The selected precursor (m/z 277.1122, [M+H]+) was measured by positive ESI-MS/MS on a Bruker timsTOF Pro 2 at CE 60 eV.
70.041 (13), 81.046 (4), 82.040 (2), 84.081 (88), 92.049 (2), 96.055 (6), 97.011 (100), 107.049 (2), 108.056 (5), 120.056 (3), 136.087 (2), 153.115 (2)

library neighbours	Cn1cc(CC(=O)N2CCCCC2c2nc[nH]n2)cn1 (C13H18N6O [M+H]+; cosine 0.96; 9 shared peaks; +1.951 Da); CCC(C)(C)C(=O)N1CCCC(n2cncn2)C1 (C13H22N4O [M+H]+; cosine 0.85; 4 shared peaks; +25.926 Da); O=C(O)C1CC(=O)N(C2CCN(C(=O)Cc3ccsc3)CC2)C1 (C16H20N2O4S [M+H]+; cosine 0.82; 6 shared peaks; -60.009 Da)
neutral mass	276.1045
formula	C13H16N4OS
diagnostic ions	84.081 = tetrahydropyridinium (piperidine type)
smiles	c1ccsc1CC(=O)N1CCCCC1c1nc[nH]n1
